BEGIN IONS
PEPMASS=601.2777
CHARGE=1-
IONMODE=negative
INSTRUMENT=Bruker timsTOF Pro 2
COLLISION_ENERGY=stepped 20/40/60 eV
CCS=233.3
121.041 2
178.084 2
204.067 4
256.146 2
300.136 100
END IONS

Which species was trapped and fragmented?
[2M-H]-
From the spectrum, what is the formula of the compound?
C16H19N3O3
Give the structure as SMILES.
Cc1cnn(CC(=O)Nc2ccc(CC(C)C(=O)O)cc2)c1
Exam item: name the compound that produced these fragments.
2-methyl-3-{4-[2-(4-methyl-1H-pyrazol-1-yl)acetamido]phenyl}propanoic acid
